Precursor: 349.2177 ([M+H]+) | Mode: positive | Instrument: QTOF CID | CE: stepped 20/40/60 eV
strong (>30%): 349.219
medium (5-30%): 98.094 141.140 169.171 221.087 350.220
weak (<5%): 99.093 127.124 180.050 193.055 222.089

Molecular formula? C17H28N6S. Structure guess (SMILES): Cc1cc2nnc(SCCCN3CCN(C(C)C)CC3)n2c(C)n1.
